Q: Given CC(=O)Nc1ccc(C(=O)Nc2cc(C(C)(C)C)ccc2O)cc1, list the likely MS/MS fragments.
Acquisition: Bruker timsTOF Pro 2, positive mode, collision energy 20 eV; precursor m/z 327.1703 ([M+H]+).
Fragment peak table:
[120.0453=6 121.0293=2 162.0559=100 271.1086=96 327.1712=66]
Collision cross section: 189.7
